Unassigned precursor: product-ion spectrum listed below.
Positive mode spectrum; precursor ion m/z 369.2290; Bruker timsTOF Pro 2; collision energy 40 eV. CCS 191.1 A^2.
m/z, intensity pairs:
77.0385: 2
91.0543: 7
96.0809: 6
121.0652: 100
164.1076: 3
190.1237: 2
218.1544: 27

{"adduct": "[M+H]+", "formula": "C21H28N4O2", "smiles": "COc1cccc(CN2CCCC(N(Cc3cncnc3)C(C)=O)CC2)c1"}
